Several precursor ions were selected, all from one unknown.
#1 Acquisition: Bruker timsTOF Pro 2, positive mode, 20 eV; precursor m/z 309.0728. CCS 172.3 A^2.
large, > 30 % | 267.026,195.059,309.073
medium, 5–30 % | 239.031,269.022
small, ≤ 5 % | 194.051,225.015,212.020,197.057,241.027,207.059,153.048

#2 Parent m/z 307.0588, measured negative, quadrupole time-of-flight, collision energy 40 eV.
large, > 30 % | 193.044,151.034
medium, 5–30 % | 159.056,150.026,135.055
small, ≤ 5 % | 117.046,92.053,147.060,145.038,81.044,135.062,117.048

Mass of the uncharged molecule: 308.0655 from 309.0728 as [M+H]+; 308.0661 from 307.0588 as [M-H]-.
Q: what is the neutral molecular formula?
C14H16N2O2S2
Key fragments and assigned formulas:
from the [M+H]+ precursor, 267.026 C11H11N2O2S2+; 239.031 C10H11N2OS2+; 225.015 C9H9N2OS2+; 195.059 C9H11N2OS+; 194.051 C9H10N2OS+
Suggested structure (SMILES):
C=CCSCC(=O)Nc1nc(-c2cc(C)oc2C)cs1
